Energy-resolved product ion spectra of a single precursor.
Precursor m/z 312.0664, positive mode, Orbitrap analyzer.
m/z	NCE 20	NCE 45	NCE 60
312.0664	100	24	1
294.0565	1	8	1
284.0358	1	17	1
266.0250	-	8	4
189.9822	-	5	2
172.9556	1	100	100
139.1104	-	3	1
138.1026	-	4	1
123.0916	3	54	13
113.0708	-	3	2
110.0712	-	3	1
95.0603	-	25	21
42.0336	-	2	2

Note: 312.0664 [C14H16Cl2N3O+] is the top peak at low CE, replaced by 172.9556 [C7H3Cl2O+] once the energy is high.
By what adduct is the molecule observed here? [M+H]+
Assign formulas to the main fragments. 284.0358 C12H12Cl2N3O+; 172.9556 C7H3Cl2O+; 123.0916 C7H11N2+; 95.0603 C5H7N2+
Chemical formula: C14H15Cl2N3O
Structure, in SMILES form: CCn1nc(C)c(NC(=O)c2c(Cl)cccc2Cl)c1C
Q: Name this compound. 2,6-dichloro-N-(1-ethyl-3,5-dimethyl-1H-pyrazol-4-yl)benzamide
